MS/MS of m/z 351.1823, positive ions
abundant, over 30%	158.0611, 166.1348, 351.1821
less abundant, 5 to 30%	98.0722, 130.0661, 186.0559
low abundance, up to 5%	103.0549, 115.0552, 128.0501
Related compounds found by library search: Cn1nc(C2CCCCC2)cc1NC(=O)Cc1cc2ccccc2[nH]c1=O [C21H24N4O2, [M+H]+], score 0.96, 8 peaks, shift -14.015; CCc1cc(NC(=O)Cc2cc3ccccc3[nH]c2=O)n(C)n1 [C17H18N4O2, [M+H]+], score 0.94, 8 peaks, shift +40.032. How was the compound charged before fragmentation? [M+H]+. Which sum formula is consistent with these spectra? C20H22N4O2. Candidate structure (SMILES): Cn1nc(C2CCCC2)cc1NC(=O)Cc1cc2ccccc2[nH]c1=O. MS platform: Bruker timsTOF Pro 2. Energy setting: 20/40/60 eV combined. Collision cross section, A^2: 191.9.
